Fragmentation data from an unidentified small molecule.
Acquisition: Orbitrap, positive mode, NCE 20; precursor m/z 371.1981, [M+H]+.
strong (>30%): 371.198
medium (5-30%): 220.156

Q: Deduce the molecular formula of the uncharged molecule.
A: C19H23FN6O
Q: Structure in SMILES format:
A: CC1CN=C2C=C(N3CCN(C(=O)NCc4cccc(F)c4)CC3)N=CN21
Q: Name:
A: N-[(3-FLUOROPHENYL)METHYL]-4-{3-METHYL-2H,3H-IMIDAZO[1,2-C]PYRIMIDIN-7-YL}PIPERAZINE-1-CARBOXAMIDE
